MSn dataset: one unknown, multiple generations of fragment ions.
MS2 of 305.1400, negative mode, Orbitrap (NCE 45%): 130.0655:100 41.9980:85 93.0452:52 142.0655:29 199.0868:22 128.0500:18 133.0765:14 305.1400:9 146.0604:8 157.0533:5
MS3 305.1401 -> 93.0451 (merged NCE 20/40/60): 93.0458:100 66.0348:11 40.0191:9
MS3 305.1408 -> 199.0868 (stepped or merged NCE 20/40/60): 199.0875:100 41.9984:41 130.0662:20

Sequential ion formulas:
C18H17N4O- -(C13H12N2O)-> C5H5N2-
C18H17N4O- -(C6H6N2)-> C12H11N2O-
Ionized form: [M-H]-
Formula: C18H18N4O
Structure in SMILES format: O=C(Cc1c[nH]c2ccccc12)NC1CN(c2ccccn2)C1
